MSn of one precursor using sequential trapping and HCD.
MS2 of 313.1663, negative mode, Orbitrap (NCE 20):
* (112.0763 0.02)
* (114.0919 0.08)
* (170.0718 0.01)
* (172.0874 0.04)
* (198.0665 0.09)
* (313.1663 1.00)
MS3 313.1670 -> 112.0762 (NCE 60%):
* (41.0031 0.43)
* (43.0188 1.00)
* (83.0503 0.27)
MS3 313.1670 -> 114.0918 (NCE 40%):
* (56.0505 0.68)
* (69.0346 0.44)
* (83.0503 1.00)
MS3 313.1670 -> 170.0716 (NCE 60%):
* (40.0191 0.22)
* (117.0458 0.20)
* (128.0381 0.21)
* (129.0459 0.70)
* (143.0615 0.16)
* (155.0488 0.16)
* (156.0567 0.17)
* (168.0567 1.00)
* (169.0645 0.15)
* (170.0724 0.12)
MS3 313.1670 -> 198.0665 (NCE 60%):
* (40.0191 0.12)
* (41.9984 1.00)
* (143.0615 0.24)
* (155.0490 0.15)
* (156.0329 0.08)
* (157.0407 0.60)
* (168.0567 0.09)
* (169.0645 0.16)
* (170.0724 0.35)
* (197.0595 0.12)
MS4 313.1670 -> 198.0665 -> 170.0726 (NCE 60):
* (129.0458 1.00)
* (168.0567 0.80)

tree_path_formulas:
C17H21N4O2- -(C11H11N3O)-> C6H10NO-
C17H21N4O2- -(C11H9N3O)-> C6H12NO-
C17H21N4O2- -(C7H13NO2)-> C10H8N3-
C17H21N4O2- -(C6H13NO)-> C11H8N3O- -(CO)-> C10H8N3-
How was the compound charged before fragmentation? [M-H]-. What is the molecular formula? C17H22N4O2. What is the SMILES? Cn1ccnc1-c1cccc(NC(=O)N2CCCC(CO)C2)c1.
